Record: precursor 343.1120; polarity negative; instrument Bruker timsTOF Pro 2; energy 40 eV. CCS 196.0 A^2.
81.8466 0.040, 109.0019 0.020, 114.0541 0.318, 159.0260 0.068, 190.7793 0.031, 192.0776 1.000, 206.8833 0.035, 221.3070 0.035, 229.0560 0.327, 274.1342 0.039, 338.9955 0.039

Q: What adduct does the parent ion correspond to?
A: [M-H]-
Q: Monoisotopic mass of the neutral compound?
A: 344.1195
Q: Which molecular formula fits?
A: C18H20N2O3S
Q: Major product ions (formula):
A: 229.0560 C13H11NOS-; 159.0260 C10H7S-; 114.0541 C5H8NO2-
Q: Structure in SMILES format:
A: Cc1ccc(-c2nc(C)sc2CC(=O)N2CCCC2C(=O)O)cc1
